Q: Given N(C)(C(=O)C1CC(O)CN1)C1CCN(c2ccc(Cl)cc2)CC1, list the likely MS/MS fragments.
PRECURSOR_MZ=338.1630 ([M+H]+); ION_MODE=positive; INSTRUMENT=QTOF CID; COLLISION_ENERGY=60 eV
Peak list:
68.050:495[C4H6N+] 86.061:999[C4H8NO+] 111.001:138[C6H4Cl+] 138.011:230[C7H5ClN+] 140.027:290[C7H7ClN+] 158.097:48[C11H12N+] 166.043:137[C9H9ClN+] 194.073:146[C11H13ClN+]
